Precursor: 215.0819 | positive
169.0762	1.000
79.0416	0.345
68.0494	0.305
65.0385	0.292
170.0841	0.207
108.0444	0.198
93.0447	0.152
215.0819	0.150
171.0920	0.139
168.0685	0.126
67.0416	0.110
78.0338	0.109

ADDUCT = [M+H]+
CANDIDATE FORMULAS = C12H10N2O2 (+1.8 ppm), C7H13F3N2S (-2.5 ppm), C9H11FN2O3 (-3.5 ppm), C9H14ClF3 (+4.7 ppm); 5 CHNOPSFCl formulas within 5 ppm
FORMULA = C12H10N2O2
FRAGMENTS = 171.0920 C11H11N2+, 170.0841 C11H10N2+, 169.0762 C11H9N2+, 168.0685 C11H8N2+, 108.0444 C6H6NO+, 93.0447 C5H5N2+, 79.0416 C5H5N+, 78.0338 C5H4N+
SMILES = N(c1ccc(C(=O)O)cc1)c1cccnc1
INSTRUMENT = Orbitrap ID-X
COLLISION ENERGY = NCE 60%
